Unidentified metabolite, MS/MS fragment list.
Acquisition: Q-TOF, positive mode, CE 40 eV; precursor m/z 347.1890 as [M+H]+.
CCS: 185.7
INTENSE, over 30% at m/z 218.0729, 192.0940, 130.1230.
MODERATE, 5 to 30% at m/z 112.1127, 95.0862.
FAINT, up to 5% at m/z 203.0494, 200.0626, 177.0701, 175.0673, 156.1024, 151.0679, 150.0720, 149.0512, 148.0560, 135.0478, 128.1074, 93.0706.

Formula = C18H23FN4O2
Smiles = Cn1nc(NC(=O)N2CC(C)(C)CC2CO)cc1-c1ccc(F)cc1
